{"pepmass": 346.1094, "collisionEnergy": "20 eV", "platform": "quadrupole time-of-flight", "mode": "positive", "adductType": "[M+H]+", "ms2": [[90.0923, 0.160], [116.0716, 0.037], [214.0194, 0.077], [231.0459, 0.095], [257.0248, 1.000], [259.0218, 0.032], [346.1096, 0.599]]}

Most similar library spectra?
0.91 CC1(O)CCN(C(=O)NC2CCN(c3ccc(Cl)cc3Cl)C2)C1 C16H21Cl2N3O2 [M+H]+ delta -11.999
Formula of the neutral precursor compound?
C15H21Cl2N3O2
Assign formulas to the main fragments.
257.0248 C11H11Cl2N2O+; 231.0459 C10H13Cl2N2+; 214.0194 C10H10Cl2N+; 116.0716 C5H10NO2+; 90.0923 C4H12NO+
Groups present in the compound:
alcohol, aniline nitrogen, urea, benzene ring, pyrrolidine, aryl chloride
SMILES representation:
CC(CO)N(C)C(=O)NC1CCN(c2ccc(Cl)cc2Cl)C1
So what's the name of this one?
1-[1-(2,4-dichlorophenyl)pyrrolidin-3-yl]-3-[(2S)-1-hydroxypropan-2-yl]-3-methylurea
